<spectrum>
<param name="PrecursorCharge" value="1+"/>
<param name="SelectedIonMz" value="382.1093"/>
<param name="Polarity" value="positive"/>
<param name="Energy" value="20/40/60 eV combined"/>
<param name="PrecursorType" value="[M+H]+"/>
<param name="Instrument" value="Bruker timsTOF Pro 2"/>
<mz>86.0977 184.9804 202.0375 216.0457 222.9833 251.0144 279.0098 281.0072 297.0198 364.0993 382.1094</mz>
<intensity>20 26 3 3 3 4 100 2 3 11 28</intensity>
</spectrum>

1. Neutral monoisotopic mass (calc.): 381.1011
2. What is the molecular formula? C18H21Cl2N3O2
3. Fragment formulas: 364.0993 C18H20Cl2N3O+, 279.0098 C13H9Cl2N2O+, 251.0144 C12H9Cl2N2+, 222.9833 C10H5Cl2N2+, 86.0977 C5H12N+
4. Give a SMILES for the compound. c1(C(=O)N(CC)CC(C)O)nn(-c2ccc(Cl)cc2Cl)c2c1CCC2
